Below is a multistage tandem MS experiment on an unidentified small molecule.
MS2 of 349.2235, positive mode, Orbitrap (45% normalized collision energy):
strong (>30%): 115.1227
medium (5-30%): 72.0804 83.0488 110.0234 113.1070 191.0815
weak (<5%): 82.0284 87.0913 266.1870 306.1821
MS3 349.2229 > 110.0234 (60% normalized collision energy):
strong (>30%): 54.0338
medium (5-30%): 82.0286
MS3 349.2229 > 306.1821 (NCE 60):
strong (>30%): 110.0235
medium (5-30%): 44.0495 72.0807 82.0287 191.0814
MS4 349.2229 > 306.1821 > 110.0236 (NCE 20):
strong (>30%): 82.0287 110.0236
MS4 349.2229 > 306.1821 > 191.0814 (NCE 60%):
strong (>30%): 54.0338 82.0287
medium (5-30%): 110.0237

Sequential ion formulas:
C18H29N4O3+ -(C13H25N3O)-> C5H4NO2+
C18H29N4O3+ -(C2H5N)-> C16H24N3O3+ -(C11H20N2O)-> C5H4NO2+
C18H29N4O3+ -(C2H5N)-> C16H24N3O3+ -(C6H13NO)-> C10H11N2O2+
ADDUCT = [M+H]+
FORMULA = C18H28N4O3
SMILES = CCN1CCN(C(=O)CC2CCN(C(=O)c3ocnc3C)CC2)CC1
